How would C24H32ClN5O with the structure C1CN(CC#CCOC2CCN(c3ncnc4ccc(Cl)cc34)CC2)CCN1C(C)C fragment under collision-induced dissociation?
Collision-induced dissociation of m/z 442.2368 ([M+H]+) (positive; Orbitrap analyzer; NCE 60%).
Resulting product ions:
56.0494:13[C3H6N+] 70.0650:23[C4H8N+] 72.0806:20[C4H10N+] 86.0963:17[C5H12N+] 98.0963:20[C6H12N+] 113.1072:20[C6H13N2+] 141.1386:27[C8H17N2+] 192.0322:100[C9H7ClN3+] 218.0480:16[C11H9ClN3+] 246.0793:23[C13H13ClN3+] 262.0740:38[C13H13ClN3O+] 316.1210:30[C17H19ClN3O+]
